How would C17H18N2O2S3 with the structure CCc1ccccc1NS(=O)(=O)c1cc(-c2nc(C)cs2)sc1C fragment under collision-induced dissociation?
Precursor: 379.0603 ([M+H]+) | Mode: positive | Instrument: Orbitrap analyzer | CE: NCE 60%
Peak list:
- Strong [30-100%]: 106.0648, 121.0882, 149.0291, 150.0368, 179.9935, 194.0090, 195.0168
- Medium [5-30%]: 120.0804, 162.0367, 181.0189, 210.0048
